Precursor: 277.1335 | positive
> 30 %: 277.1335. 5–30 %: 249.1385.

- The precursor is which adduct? [M+H]+
- Formulas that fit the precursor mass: C18H16N2O (-0.1 ppm), C8H14F2N8O (+1.3 ppm), C13H16F4N2 (+4.6 ppm); 9 CHNOPSFCl formulas within 5 ppm
- Determine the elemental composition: C18H16N2O
- Key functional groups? ketone, pyridine
- Tentative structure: O=C1C(=Cc2ccncc2)CCCC1=Cc1ccncc1
- Compound: SC66
- Instrument: Orbitrap ID-X
- Energy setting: NCE 20
